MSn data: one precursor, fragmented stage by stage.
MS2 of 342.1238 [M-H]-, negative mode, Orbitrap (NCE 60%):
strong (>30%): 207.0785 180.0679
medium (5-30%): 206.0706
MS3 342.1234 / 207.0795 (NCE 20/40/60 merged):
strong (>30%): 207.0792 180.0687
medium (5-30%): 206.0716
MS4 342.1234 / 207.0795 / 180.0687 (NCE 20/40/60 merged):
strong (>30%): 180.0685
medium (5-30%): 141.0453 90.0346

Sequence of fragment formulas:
C21H16N3O2-, minus C8H7O2 gives C13H9N3-, minus CHN gives C12H8N2-
Which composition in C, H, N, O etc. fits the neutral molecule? C21H17N3O2. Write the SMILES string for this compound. c1cc(NCc2ccc3c(c2)OCO3)cc(-c2nc3ccccc3[nH]2)c1.
